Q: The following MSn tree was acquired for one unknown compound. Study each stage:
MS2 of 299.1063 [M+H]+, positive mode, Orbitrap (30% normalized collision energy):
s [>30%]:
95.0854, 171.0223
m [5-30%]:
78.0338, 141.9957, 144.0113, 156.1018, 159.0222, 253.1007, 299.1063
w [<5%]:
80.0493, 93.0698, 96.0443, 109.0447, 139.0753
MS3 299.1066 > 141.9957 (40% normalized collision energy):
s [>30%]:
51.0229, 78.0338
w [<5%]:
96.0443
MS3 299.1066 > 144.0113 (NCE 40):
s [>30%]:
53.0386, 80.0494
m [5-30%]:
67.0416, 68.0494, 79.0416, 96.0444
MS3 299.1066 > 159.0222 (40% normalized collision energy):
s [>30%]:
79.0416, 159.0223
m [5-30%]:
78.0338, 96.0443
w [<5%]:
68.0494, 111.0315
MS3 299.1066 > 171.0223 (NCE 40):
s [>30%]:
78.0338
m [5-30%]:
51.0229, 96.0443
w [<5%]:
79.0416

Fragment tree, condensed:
C13H19N2O4S+ -(C8H15NO2)-> C5H4NO2S+
C13H19N2O4S+ -(C8H13NO2)-> C5H6NO2S+
C13H19N2O4S+ -(C8H12O2)-> C5H7N2O2S+
C13H19N2O4S+ -(C7H12O2)-> C6H7N2O2S+
1. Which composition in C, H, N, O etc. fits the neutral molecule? C13H18N2O4S
2. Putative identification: (1r,4r)-4-[(pyridine-3-sulfonamido)methyl]cyclohexane-1-carboxylic acid
3. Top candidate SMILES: C(NS(=O)(=O)c1cccnc1)C1CCC(C(=O)O)CC1
